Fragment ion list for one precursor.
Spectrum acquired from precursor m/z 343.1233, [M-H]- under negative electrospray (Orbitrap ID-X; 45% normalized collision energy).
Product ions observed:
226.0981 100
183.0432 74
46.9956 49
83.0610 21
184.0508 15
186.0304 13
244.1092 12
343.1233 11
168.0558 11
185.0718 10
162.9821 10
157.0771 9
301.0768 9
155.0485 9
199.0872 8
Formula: C17H20N4O2S
Proposed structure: C(CNC(=O)c1cc(-c2ccco2)nc2c1cnn2C(C)C)SC
